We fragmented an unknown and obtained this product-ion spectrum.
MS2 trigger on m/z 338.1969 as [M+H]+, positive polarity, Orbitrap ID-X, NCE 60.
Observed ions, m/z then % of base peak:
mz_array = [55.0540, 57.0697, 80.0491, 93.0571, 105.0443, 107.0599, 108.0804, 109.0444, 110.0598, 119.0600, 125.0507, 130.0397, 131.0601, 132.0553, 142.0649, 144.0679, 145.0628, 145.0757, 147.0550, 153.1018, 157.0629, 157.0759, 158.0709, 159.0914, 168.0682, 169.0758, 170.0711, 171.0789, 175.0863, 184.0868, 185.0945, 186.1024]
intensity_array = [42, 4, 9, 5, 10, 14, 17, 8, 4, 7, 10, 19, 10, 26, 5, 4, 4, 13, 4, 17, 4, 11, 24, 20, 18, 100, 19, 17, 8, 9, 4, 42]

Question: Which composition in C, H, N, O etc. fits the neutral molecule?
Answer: C19H23N5O
Question: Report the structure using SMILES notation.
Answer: CC(C)(C)c1ccc(OCC2CCN(c3cccnc3C#N)C2)nn1
